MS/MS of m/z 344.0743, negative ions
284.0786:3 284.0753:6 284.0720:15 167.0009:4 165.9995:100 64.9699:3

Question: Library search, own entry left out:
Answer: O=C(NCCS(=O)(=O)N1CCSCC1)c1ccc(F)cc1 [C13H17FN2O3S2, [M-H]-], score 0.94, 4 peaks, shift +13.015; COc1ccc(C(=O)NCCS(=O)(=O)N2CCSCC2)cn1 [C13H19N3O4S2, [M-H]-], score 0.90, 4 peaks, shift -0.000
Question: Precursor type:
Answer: [M-H]-
Question: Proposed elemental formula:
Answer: C13H19N3O4S2
Question: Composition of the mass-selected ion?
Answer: C13H18N3O4S2-
Question: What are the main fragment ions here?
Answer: 284.0720 C11H14N3O4S-; 165.9995 C4H8NO2S2-; 64.9699 HO2S-
Question: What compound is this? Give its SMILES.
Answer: O(C)c1ncccc1C(=O)NCCS(=O)(=O)N1CCSCC1
Question: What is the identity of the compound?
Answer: 2-methoxy-N-[2-(thiomorpholine-4-sulfonyl)ethyl]pyridine-3-carboxamide
Question: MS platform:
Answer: Bruker timsTOF Pro 2
Question: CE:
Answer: 20 eV
Question: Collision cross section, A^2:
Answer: 175.2
